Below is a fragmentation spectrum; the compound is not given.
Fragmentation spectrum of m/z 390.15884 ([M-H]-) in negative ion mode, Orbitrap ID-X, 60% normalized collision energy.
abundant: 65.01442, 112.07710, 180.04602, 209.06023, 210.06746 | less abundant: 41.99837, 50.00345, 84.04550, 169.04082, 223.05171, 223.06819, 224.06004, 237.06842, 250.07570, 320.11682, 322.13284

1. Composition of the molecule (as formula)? C21H21N5O3
2. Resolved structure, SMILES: O=C(c1cc2nc(-c3ccccc3)cc(=O)n2[nH]1)N1CCN(C(=O)C2CC2)CC1
